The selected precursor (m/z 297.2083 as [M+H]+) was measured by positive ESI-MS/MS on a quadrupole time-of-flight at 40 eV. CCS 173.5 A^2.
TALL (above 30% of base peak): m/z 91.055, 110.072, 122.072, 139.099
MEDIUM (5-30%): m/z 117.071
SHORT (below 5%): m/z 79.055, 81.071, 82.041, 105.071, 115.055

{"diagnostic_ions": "91.055 = benzyl/tropylium", "formula": "C18H24N4", "groups": "secondary amine, benzene ring", "smiles": "c1ccc(C(CC2CCC2)NCc2nnc3n2CCC3)cc1", "name": "(2-cyclobutyl-1-phenylethyl)({5H,6H,7H-pyrrolo[2,1-c][1,2,4]triazol-3-yl}methyl)amine"}
